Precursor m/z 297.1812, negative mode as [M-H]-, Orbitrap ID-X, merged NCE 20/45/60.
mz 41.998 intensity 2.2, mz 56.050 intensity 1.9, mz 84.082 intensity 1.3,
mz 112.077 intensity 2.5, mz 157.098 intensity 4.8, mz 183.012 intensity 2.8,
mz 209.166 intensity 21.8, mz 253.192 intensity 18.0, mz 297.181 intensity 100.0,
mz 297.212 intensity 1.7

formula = C15H26N2O4
fragments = 253.192 C14H25N2O2-, 209.166 C12H21N2O-, 157.098 C7H13N2O2-
groups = carboxylic acid, amide, tertiary amine
smiles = CC1OC(C)C(C(=O)N2CCCN(CC(=O)O)CC2)C1C
